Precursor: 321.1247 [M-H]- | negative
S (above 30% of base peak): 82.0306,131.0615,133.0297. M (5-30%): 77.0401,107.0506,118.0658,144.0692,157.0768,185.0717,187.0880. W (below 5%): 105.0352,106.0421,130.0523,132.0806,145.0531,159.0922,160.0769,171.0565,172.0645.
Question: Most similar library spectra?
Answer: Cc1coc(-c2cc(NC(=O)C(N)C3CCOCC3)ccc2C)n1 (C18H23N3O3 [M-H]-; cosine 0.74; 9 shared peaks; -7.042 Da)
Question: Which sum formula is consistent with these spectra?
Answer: C19H18N2O3
Question: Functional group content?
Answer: amide; phenol; benzene ring
Question: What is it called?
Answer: 2-(2-hydroxyphenyl)-N-[2-methyl-5-(4-methyl-1,3-oxazol-2-yl)phenyl]acetamide
Question: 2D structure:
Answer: Cc1coc(-c2ccc(C)c(NC(=O)Cc3ccccc3O)c2)n1
Question: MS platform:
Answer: Bruker timsTOF Pro 2
Question: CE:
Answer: 60 eV
Question: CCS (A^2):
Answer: 183.1
